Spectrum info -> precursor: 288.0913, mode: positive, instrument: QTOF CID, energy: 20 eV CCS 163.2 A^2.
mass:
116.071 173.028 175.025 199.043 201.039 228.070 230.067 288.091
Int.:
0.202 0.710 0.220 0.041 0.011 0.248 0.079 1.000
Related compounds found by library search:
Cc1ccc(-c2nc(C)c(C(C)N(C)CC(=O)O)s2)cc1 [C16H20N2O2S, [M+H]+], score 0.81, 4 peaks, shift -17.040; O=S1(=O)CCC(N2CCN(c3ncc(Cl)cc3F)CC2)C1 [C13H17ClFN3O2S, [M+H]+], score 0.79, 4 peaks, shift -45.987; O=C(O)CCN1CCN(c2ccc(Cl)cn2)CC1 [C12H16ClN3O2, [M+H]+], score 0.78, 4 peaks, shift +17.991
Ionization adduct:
[M+H]+
Candidate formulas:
C12H15ClFN3O2 (+1.2 ppm), C9H16ClF2N3O3 (-2.8 ppm), C10H14FN5O2S (-4.2 ppm), C10H14ClF4N3 (+9.7 ppm); 34 CHNOPSFCl formulas within 10 ppm
Molecular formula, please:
C12H15ClFN3O2
Composition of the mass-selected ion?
C12H16ClFN3O2+
Which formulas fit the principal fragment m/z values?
228.070 C10H12ClFN3+; 199.043 C9H9ClFN2+; 173.028 C7H7ClFN2+; 116.071 C5H10NO2+
Q: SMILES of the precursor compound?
COC(=O)CN1CCN(c2ncc(Cl)cc2F)CC1
